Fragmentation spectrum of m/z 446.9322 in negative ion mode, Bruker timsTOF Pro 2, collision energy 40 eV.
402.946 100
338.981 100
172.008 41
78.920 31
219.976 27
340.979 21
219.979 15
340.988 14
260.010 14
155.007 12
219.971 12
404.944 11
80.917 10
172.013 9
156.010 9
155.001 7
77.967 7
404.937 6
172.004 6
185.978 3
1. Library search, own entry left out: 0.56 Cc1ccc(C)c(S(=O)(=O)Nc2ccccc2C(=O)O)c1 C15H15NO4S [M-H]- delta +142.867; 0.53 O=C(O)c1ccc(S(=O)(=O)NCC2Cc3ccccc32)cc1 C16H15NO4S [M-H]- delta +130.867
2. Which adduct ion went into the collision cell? [M-H]-
3. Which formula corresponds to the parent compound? C14H13BrN2O6S2
4. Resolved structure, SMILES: c1(S(N)(=O)=O)ccc(S(=O)(=O)Nc2c(C)cc(Br)cc2C(=O)O)cc1
